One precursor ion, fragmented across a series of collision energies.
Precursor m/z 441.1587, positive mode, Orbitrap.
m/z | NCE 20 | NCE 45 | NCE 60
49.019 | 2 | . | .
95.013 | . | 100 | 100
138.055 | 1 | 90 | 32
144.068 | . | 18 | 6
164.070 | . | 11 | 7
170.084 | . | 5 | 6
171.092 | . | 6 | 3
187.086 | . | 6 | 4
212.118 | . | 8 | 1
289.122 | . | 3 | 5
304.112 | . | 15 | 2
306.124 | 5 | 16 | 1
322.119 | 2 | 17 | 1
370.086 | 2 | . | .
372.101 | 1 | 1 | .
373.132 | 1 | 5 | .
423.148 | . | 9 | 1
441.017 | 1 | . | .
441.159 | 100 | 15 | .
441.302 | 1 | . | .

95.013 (C5H3O2+) becomes the base peak at high energy, while 441.159 (C22H25N4O4S+) holds that role at low energy.
adduct: [M+H]+
fragments: 306.124 C18H16N3O2+; 304.112 C15H18N3O2S+; 164.070 C9H10NO2+; 144.068 C9H8N2+; 138.055 C7H8NO2+; 95.013 C5H3O2+
formula: C22H24N4O4S
name: 2-[4-(FURAN-2-CARBONYL)PIPERAZIN-1-YL]-6-(PYRROLIDINE-1-SULFONYL)QUINOLINE
smiles: O=C(c1ccco1)N1CCN(c2ccc3cc(S(=O)(=O)N4CCCC4)ccc3n2)CC1
